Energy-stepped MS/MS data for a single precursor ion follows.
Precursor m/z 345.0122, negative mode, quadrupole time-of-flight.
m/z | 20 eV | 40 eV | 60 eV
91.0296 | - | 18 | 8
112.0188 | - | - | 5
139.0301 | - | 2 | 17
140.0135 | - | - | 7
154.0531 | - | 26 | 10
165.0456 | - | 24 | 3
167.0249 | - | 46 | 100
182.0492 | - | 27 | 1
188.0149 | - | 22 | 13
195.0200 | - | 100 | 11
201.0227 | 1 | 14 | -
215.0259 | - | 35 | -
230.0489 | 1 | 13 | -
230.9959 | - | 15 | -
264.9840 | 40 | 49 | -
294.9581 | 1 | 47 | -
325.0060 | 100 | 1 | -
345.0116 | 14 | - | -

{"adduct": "[M-H]-", "fragments": "325.0060 C13H10ClN2O4S-, 294.9581 C11H4ClN2O4S-, 264.9840 C11H6ClN2O2S-, 201.0227 C8H9O4S-, 91.0296 C5H3N2-", "formula": "C13H12ClFN2O4S", "smiles": "COc1cc(F)c(S(=O)(=O)Nc2ncccc2Cl)cc1OC"}
